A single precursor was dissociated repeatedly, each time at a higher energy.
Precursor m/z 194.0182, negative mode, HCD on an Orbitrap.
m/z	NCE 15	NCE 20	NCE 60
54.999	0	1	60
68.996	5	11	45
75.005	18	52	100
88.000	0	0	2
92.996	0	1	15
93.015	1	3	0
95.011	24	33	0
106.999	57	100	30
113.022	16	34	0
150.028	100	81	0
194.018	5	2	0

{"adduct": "[M-H]-", "fragments": "150.028 C4H3F3N3-, 68.996 CF3-", "formula": "C5H4F3N3O2", "smiles": "Cn1nnc(C(=O)O)c1C(F)(F)F"}
